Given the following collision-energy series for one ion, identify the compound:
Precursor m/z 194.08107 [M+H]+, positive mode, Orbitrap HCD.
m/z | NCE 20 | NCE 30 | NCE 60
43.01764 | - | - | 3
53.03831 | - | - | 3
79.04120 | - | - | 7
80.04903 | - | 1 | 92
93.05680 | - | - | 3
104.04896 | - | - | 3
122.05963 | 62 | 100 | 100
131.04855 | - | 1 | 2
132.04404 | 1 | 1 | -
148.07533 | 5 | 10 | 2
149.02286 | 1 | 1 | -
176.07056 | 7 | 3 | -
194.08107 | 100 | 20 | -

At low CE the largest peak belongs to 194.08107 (C10H12NO3+); by high CE, 122.05963 (C7H8NO+) is largest.
Q: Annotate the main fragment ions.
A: 122.05963 C7H8NO+, 80.04903 C5H6N+
Q: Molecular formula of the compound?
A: C10H11NO3
Q: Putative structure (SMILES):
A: O=C(O)C1CC(O)(c2cccnc2)C1
